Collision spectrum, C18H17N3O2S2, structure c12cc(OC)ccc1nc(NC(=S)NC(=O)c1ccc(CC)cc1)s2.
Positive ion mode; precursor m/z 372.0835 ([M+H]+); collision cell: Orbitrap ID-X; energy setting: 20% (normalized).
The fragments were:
133.065, 8% C9H9O+
150.091, 10% C9H12NO+
198.004, 2%
222.999, 100% C9H7N2OS2+
